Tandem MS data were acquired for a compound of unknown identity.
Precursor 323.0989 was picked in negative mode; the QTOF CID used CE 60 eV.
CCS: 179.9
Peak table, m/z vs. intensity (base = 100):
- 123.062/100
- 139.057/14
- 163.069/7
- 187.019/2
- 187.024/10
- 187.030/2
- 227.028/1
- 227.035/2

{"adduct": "[M-H]-", "formula": "C14H17FN4O2S", "smiles": "Cc1cc(S(=O)(=O)Nc2nc3n(n2)CCCC3)cc(C)c1F"}
